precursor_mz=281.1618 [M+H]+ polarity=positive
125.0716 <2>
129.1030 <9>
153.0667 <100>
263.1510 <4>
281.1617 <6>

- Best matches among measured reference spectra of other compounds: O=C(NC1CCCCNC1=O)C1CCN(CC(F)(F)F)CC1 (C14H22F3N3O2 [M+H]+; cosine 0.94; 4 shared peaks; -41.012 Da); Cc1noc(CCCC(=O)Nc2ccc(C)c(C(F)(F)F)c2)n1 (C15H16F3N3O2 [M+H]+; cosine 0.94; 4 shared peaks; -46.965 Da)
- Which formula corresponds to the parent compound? C13H20N4O3
- Fragment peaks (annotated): 263.1510 C13H19N4O2+; 153.0667 C7H9N2O2+; 129.1030 C6H13N2O+
- Structure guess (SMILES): Cc1noc(CCCC(=O)NC2CCCCNC2=O)n1
- Instrument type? Bruker timsTOF Pro 2
- Which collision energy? 20 eV
